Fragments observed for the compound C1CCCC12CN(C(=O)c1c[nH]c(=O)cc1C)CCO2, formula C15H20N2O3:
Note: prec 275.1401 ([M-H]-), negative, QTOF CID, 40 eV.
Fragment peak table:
big peaks, 30-100%: m/z 107.0380 [C6H5NO-]; 108.0459 [C6H6NO-]; 275.1414 [C15H19N2O3-]
mid-size peaks, 5-30%: m/z 135.0332 [C7H5NO2-]; 163.0502 [C8H7N2O2-]
small peaks, 0-5%: m/z 187.1001
Ion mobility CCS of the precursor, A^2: 169.9
